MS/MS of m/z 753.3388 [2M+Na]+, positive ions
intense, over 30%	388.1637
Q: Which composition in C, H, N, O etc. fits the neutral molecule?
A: C21H23N3O3
Q: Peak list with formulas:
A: 388.1637 C21H23N3NaO3+
Q: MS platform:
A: Bruker timsTOF Pro 2
Q: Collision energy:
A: 40 eV
Q: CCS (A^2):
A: 268.8
